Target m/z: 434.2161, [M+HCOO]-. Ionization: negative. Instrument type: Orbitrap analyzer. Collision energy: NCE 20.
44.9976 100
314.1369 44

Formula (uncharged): C18H27N7O3
What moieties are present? amide; carbamate; pyrrolidine
Suggested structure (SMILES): CC(NC(=O)OC(C)(C)C)C(=O)NCc1nnc2ccc(N3CCCC3)nn12
